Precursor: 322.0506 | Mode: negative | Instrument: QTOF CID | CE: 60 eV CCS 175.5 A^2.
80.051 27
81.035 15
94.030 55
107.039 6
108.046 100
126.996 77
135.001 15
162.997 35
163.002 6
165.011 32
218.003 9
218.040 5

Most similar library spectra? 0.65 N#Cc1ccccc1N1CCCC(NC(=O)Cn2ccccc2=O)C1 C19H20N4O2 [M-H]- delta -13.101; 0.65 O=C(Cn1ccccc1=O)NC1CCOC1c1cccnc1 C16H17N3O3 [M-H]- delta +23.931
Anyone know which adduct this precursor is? [M-H]-
Formula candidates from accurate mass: C16H10ClN5O (+1.5 ppm), C14H15ClN3O2P (-3.6 ppm), C10H20ClF2NO2S2 (-4.1 ppm), C15H14ClNO5 (+5.7 ppm), C11H12F3N3O3S (+8.4 ppm); 81 CHNOPSFCl formulas within 10 ppm
State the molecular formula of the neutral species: C15H14ClNO5
Fragmentation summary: 165.011 C9H6ClO-, 162.997 C9H4ClO-, 126.996 C6H4ClO-, 108.046 C6H6NO-, 94.030 C5H4NO-
Can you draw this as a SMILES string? O=C(O)C1COCCN1C(=O)C1=Cc2cc(Cl)ccc2OC1
